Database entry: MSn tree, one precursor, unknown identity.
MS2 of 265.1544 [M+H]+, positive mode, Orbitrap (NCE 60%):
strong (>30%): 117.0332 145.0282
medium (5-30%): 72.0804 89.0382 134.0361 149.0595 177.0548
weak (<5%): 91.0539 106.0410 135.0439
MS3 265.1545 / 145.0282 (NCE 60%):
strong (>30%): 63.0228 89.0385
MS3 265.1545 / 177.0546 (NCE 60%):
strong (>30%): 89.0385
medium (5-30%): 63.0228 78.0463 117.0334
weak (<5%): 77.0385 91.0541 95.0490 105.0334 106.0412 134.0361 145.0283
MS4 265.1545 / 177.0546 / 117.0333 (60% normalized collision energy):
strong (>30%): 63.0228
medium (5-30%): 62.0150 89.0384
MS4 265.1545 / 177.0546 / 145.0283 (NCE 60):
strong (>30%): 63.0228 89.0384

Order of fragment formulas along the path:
C14H21N2O3+, minus C5H16N2O gives C9H5O2+
C14H21N2O3+, minus C4H12N2 gives C10H9O3+, minus C2H4O2 gives C8H5O+
C14H21N2O3+, minus C4H12N2 gives C10H9O3+, minus CH4O gives C9H5O2+
formula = C14H20N2O3
np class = Alkaloids; Ornithine alkaloids
smiles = COc1cc(C=CC(=O)NCCCCN)ccc1O
name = Feruloylputrescine
